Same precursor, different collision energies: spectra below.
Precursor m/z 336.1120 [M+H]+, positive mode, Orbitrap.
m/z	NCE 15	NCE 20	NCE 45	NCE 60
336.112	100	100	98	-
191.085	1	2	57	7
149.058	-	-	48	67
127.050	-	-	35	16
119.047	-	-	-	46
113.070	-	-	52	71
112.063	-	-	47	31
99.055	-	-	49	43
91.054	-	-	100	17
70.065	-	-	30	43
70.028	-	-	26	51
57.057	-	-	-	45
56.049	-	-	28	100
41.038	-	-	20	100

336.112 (C14H18N5O3S+) dominates at low energy and 56.049 (C3H6N+) at high energy.
Molecular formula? C14H17N5O3S. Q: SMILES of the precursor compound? O=C(c1ccc2nccn2n1)N1CCN(S(=O)(=O)C2CC2)CC1.
